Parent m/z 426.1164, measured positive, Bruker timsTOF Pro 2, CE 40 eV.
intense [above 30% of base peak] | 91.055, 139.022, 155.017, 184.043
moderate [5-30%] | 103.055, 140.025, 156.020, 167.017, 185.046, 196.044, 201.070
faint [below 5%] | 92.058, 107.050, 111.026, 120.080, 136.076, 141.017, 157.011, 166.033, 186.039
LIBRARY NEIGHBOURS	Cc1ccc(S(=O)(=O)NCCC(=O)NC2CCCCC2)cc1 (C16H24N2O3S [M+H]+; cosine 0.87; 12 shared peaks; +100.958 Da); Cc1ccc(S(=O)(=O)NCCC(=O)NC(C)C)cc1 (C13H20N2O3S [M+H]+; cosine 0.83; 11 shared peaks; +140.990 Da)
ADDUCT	[M+H]+
CANDIDATE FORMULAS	C11H20F5N7OS2 (+0.1 ppm), C18H23N3O5S2 (+2.8 ppm), C14H21ClFN5O7 (-5.2 ppm), C17H26F2NO3PS2 (+7.4 ppm), C13H18ClF6N5O2 (+8.9 ppm); 217 CHNOPSFCl formulas within 10 ppm
FORMULA	C18H23N3O5S2
DIAGNOSTIC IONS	91.055 = benzyl/tropylium
GROUPS	amide, sulfonamide, benzene ring
SMILES	Cc1ccc(S(=O)(=O)NCCC(=O)NCCc2ccc(S(N)(=O)=O)cc2)cc1
